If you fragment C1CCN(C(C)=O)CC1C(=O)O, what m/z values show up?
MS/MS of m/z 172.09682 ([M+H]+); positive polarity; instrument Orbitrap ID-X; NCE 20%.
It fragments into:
172.09653:33 154.08586:90 130.08590:29 126.09094:44 112.07531:100 84.08041:20
